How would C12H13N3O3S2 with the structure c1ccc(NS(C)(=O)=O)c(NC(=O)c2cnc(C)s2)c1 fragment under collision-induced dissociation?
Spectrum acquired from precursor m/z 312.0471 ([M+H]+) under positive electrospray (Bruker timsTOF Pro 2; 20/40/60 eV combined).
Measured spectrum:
"98.0067","12" "C4H4NS+"
"99.0146","27" "C4H5NS+"
"100.0225","62" "C4H6NS+"
"126.0015","46" "C5H4NOS+"
"131.0613","20"
"134.0482","39" "C7H6N2O+"
"159.0562","13"
"192.0356","27"
"200.0825","52"
"216.0598","33" "C11H10N3S+"
"233.0624","61" "C11H11N3OS+"
"312.0478","100" "C12H14N3O3S2+"
Collision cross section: 170.0
